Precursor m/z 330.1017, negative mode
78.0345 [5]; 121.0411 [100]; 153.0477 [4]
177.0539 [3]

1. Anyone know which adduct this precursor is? [M-H]-
2. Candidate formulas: C9H20Cl2FN7O (-0.2 ppm), C17H18ClN3O2 (+0.7 ppm), C12H21ClF3N3S (-2.1 ppm); 57 CHNOPSFCl formulas within 10 ppm
3. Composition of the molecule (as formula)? C17H18ClN3O2
4. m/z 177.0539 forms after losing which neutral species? C9H10Cl
5. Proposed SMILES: CC(C)(CNC(=O)c1ccc(C(N)=O)nc1)c1cccc(Cl)c1
6. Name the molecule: N5-[2-(3-chlorophenyl)-2-methylpropyl]pyridine-2,5-dicarboxamide
7. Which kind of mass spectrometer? Bruker timsTOF Pro 2
8. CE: 40 eV
9. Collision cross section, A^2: 184.1
